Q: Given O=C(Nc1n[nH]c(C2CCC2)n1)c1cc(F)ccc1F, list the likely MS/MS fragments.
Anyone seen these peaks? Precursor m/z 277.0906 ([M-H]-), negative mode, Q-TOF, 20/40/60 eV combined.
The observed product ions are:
mass/charge	rel. int.	ion
93.0152	12	C6H2F-
113.0214	5	C6H3F2-
135.0316	100	C5H3N4O-
163.0630	92	C7H7N4O-
229.0533	14	C11H6FN4O-
249.0598	5	C11H7F2N4O-
257.0845	8	C13H10FN4O-
277.0907	60	C13H11F2N4O-
